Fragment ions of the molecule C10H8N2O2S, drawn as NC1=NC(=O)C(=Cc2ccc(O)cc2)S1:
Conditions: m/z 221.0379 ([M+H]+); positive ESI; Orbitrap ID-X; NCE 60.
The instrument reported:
{"mz": [43.0290, 44.9793, 107.0490, 118.0413, 123.0263, 133.0107, 151.0213, 161.0170],
 "i": [14, 11, 100, 16, 14, 6, 65, 13],
 "label": ["CH3N2+", "", "", "C8H6O+", "C7H7S+", "C8H5S+", "C8H7OS+", "C8H5N2S+"]}
